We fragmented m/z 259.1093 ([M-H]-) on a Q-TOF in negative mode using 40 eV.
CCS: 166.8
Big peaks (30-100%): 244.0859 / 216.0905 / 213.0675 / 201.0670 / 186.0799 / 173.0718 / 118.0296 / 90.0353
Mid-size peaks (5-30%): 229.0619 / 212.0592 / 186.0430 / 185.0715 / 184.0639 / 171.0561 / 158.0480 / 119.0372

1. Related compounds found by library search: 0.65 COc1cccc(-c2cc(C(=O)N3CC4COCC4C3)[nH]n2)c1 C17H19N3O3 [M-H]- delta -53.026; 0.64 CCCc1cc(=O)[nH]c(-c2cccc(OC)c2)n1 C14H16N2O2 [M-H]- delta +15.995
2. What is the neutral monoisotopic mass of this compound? 260.1161
3. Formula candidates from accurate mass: C6H18ClFN6O2 (+0.8 ppm), C14H16N2O3 (+1.9 ppm), C10H20F3O2P (+4.9 ppm); 18 CHNOPSFCl formulas within 10 ppm
4. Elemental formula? C14H16N2O3
5. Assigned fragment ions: 244.0859 C13H12N2O3-; 216.0905 C12H12N2O2-; 213.0675 C12H9N2O2-; 201.0670 C11H9N2O2-; 186.0799 C11H10N2O-
6. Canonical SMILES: c1(OC)cccc(-c2nc(CCOC)cc(=O)[nH]2)c1
